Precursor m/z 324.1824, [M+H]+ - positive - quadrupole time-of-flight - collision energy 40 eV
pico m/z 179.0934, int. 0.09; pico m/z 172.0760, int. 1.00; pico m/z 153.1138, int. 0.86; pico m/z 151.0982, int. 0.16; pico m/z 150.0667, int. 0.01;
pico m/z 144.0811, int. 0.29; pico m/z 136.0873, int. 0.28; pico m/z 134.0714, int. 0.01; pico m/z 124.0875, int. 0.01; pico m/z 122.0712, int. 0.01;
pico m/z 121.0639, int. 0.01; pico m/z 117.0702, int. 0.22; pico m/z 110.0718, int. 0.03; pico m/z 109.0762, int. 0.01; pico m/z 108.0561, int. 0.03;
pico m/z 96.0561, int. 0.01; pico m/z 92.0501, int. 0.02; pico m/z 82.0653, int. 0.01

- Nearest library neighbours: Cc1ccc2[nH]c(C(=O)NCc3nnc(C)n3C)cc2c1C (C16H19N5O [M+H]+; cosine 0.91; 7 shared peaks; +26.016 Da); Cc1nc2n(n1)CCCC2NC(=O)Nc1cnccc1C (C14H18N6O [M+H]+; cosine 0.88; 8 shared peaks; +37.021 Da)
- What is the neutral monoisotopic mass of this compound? 323.1746
- Empirical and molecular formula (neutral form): C18H21N5O
- Translate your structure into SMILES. Cc1ccc2[nH]c(C(=O)N3CCC(c4nnc[nH]4)CC3)cc2c1C
- Library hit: 4,5-dimethyl-2-[4-(4H-1,2,4-triazol-3-yl)piperidine-1-carbonyl]-1H-indole
